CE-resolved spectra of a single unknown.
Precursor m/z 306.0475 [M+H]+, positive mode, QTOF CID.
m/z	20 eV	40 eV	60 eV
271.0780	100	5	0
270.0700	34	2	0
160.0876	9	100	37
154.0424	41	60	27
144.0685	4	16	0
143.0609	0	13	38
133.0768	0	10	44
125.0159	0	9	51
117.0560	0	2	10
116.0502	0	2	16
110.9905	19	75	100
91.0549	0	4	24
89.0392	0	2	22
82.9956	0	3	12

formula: C14H12ClN3OS
smiles: Cc1c(Cl)cccc1NCc1noc(-c2cccs2)n1
name: 3-chloro-2-methyl-N-{[5-(thiophen-2-yl)-1,2,4-oxadiazol-3-yl]methyl}aniline
